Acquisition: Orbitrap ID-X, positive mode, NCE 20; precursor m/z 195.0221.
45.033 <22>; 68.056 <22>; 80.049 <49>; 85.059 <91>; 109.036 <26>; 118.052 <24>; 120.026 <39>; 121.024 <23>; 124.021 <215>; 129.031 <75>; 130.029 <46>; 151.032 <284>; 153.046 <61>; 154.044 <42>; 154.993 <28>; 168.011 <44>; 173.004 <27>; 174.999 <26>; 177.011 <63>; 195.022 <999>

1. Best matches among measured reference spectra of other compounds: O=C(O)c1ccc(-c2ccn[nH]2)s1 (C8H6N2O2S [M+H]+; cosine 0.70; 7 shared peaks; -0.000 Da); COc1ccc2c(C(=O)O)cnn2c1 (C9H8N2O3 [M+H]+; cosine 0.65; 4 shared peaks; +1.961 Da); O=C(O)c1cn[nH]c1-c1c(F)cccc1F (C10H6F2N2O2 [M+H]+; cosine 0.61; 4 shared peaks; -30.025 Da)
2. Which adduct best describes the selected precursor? [M+H]+
3. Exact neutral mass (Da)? 194.0150
4. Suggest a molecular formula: C8H6N2O2S
5. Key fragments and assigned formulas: 177.011 C8H5N2OS+; 151.032 C7H7N2S+
6. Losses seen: H2O (water) to 177.011, CO2 (carbon dioxide) to 151.032
7. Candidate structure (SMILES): O=C(O)c1ccc(-c2cn[nH]c2)s1
